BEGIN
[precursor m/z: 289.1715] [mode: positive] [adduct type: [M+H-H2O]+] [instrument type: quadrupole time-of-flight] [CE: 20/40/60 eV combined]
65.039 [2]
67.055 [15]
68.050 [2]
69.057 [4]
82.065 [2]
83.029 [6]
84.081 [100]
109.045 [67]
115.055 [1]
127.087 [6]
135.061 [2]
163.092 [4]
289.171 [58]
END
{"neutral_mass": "306.1744", "formula": "C17H23FN2O2", "groups": "alcohol; urea; benzene ring; aryl fluoride", "smiles": "O=C(NCC(O)C1CC1)NCC1(c2ccc(F)cc2)CCC1", "name": "3-(2-cyclopropyl-2-hydroxyethyl)-1-{[1-(4-fluorophenyl)cyclobutyl]methyl}urea"}
